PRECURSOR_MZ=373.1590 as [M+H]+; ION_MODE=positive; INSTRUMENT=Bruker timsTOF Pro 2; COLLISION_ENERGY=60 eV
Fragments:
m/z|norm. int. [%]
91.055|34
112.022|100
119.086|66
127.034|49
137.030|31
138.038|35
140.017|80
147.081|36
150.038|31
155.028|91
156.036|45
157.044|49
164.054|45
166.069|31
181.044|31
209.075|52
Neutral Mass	372.1508
Precursor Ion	C20H25N2O3S+
Fragments	209.075 C10H13N2OS+; 155.028 C6H7N2OS+; 140.017 C6H6NOS+; 119.086 C9H11+; 112.022 C5H6NS+
Diagnostic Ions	91.055 = benzyl/tropylium
Formula	C20H24N2O3S
Rdbe	10
Groups	amide, benzene ring, thiazole
Smiles	Cc1cccc2c1OCCC2NC(=O)c1sc(C2CCCOC2)nc1C
